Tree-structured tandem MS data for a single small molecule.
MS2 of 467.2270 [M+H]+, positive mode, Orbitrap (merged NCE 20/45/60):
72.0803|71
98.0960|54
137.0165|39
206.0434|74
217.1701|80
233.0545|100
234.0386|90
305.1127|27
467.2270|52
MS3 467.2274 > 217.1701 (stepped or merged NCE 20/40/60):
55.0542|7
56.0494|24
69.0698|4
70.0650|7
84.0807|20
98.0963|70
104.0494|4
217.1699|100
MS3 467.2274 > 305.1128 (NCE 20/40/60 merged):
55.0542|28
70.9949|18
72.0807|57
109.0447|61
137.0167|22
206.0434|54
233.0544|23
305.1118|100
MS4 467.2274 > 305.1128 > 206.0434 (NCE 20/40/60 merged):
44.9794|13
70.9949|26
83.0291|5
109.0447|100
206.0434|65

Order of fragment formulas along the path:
C26H32FN4OS+ -(C12H11FN2OS)-> C14H21N2+
C26H32FN4OS+ -(C10H14N2)-> C16H18FN2OS+ -(C5H9NO)-> C11H9FNS+
FORMULA: C26H31FN4OS
SMILES: O=C(Cc1csc(Cc2ccc(F)cc2)n1)NCCCCN1CCN(c2ccccc2)CC1
